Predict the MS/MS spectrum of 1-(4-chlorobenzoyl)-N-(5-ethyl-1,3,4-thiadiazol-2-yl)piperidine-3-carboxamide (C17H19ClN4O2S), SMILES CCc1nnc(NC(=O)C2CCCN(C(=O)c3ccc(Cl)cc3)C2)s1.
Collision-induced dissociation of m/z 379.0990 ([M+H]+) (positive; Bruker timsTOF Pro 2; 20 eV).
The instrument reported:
(130.044 89) [C4H8N3S+],(138.995 172) [C7H4ClO+],(222.069 76) [C12H13ClNO+],(250.063 770) [C13H13ClNO2+],(268.030 40),(379.100 1000) [C17H20ClN4O2S+]
Collision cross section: 188.4
